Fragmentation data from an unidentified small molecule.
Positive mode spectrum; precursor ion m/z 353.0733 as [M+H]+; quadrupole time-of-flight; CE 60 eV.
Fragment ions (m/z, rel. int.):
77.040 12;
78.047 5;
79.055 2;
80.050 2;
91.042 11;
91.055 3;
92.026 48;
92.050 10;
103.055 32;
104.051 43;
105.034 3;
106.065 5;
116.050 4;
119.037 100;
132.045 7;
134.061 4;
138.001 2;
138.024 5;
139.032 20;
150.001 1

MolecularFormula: C16H17ClN2O3S. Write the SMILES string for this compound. CS(=O)(=O)Nc1ccccc1C(=O)NCCc1ccc(Cl)cc1.
